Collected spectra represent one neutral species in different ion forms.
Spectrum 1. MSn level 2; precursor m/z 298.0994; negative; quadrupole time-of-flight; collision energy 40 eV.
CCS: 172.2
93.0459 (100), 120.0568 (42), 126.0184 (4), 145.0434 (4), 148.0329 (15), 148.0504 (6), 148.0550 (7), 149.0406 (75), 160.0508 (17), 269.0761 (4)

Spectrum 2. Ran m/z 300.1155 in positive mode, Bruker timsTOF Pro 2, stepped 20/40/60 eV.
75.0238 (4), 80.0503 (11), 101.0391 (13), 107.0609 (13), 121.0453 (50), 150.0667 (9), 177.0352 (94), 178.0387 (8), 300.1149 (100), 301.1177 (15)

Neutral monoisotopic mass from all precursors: 299.1067 from 298.0994 as [M-H]-; 299.1082 from 300.1155 as [M+H]+.
formula	C16H14FN3O2
fragments	from the [M+H]+ precursor, 177.0352 C10H6FO2+; 150.0667 C7H8N3O+; 121.0453 C8H6F+; 107.0609 C6H7N2+; 101.0391 C8H5+
smiles	c1cc(C)c2cc(C(=O)N3CCc4cn[nH]c4C3)oc2c1F
